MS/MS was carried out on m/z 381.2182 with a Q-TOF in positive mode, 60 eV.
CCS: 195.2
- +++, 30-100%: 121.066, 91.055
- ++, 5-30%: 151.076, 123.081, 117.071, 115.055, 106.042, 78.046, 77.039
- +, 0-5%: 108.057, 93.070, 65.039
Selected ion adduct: [M+H]+. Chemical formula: C23H28N2O3. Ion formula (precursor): C23H29N2O3+. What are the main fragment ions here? 151.076 C9H11O2+; 123.081 C8H11O+; 121.066 C8H9O+; 117.071 C9H9+; 106.042 C7H6O+; 91.055 C7H7+; 78.046 C6H6+; 77.039 C6H5+. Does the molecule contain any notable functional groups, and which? amide; methoxy; tertiary amine; benzene ring; piperazine. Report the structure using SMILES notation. COc1ccc(OC)c(CN2CCN(C(=O)C3(c4ccccc4)CC3)CC2)c1.
